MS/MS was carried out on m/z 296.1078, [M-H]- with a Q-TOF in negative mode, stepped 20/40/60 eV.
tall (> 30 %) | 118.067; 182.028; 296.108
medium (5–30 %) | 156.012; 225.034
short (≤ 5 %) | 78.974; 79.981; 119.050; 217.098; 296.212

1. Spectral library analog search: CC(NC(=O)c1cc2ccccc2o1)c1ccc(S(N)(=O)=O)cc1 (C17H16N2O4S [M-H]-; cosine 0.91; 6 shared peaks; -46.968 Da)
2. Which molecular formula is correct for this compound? C13H19N3O3S
3. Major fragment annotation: 225.034 C9H9N2O3S-; 182.028 C8H8NO2S-; 156.012 C6H6NO2S-; 118.067 C8H8N-
4. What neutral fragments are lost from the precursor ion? C4H9N (pyrrolidine) to 225.034
5. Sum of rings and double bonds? 6
6. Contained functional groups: sulfonamide, urea, benzene ring, pyrrolidine
7. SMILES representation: CC(NC(=O)N1CCCC1)c1ccc(S(N)(=O)=O)cc1
8. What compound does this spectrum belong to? N-[1-(4-sulfamoylphenyl)ethyl]pyrrolidine-1-carboxamide
